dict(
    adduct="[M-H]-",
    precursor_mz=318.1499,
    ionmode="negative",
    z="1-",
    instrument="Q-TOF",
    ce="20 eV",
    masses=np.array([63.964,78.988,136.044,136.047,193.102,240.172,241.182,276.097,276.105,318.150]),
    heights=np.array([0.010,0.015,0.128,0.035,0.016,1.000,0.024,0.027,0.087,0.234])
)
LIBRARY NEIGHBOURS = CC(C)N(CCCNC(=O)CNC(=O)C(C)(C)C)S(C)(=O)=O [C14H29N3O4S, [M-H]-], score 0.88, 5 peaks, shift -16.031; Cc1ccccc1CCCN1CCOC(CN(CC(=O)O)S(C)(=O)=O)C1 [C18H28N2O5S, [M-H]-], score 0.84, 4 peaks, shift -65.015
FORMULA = C13H25N3O4S
FRAGMENTS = 276.105 C10H18N3O4S-, 240.172 C12H22N3O2-, 136.044 C4H10NO2S-
SMILES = CC(C)N(CCCNC(=O)C1CCC(=O)NC1)S(C)(=O)=O
NAME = 6-oxo-N-{3-[N-(propan-2-yl)methanesulfonamido]propyl}piperidine-3-carboxamide
